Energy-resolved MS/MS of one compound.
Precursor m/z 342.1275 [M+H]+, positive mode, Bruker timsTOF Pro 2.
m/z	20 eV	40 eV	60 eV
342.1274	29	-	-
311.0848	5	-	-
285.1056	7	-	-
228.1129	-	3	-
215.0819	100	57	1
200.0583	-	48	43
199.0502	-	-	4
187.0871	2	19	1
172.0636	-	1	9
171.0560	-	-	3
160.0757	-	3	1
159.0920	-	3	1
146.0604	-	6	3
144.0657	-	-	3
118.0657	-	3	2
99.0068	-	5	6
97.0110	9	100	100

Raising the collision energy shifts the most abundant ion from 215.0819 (C12H11N2O2+) to 97.0110 (C5H5S+).
FORMULA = C18H19N3O2S
SMILES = COc1ccccc1-c1nn(C)cc1C(=O)N(C)Cc1ccsc1
